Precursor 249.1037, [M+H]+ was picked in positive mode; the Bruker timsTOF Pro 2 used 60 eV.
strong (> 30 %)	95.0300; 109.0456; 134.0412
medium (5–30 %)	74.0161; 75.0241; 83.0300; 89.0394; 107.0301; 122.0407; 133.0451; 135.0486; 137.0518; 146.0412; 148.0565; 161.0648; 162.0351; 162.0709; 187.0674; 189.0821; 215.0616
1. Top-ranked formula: C13H13FN2O2
2. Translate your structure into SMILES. C(C)(C)c1c(C(=O)O)cnn1-c1ccc(F)cc1
